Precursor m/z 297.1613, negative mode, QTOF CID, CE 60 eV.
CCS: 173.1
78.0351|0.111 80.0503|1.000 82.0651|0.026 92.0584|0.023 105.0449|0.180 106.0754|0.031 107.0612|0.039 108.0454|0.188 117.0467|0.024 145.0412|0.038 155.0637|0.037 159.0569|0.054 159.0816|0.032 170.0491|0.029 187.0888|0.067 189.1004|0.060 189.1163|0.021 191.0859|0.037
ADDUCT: [M-H]-
FORMULA: C18H22N2O2
NAME: [2-benzyl-1-(2-methyl-1H-pyrrole-3-carbonyl)pyrrolidin-2-yl]methanol
SMILES: Cc1[nH]ccc1C(=O)N1CCCC1(CO)Cc1ccccc1
